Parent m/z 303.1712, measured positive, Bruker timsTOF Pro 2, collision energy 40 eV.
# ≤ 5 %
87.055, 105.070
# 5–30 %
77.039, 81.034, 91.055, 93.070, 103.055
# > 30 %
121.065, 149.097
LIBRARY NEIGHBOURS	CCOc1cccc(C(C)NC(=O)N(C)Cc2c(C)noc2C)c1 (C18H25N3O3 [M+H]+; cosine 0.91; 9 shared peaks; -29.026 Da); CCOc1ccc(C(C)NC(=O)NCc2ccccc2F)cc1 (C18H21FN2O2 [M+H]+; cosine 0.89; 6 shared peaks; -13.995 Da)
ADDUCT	[M+H]+
FORMULA	C17H22N2O3
PRECURSOR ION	C17H23N2O3+
SMILES	CCOc1cccc(C(C)NC(=O)N(C)Cc2ccco2)c1
